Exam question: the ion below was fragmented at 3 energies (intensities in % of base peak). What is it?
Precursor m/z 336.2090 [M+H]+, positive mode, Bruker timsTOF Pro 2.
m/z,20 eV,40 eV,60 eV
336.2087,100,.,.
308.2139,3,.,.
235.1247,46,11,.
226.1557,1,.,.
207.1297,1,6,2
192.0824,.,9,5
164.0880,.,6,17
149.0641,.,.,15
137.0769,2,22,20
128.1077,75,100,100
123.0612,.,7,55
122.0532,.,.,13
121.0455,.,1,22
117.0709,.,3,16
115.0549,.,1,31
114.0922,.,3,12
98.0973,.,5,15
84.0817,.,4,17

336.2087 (C18H27FN3O2+) is most intense at low collision energy but is overtaken by 128.1077 (C7H14NO+) at high collision energy.
- Assigned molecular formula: C18H26FN3O2
- Enter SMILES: C1(c2ccc(F)cc2C)C(=O)NCCN1CCN1CCOC(C)C1
